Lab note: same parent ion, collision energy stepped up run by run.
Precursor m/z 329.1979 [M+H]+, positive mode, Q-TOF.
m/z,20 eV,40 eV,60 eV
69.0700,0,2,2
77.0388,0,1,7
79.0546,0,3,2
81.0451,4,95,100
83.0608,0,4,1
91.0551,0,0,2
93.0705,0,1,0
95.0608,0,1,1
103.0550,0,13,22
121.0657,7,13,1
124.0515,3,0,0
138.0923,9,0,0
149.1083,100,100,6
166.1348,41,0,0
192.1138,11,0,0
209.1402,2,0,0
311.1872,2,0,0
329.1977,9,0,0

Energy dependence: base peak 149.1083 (C9H13N2+) at low CE -> 81.0451 (C4H5N2+) at high CE.
Assigned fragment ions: 192.1138 C10H14N3O+, 166.1348 C9H16N3+, 149.1083 C9H13N2+, 121.0657 C8H9O+, 103.0550 C8H7+, 81.0451 C4H5N2+
Formula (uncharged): C18H24N4O2
Deduced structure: O=C(NCc1ccn(C2CCCC2)n1)NC(CO)c1ccccc1
Any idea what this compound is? 3-[(1-cyclopentyl-1H-pyrazol-3-yl)methyl]-1-[(1S)-2-hydroxy-1-phenylethyl]urea
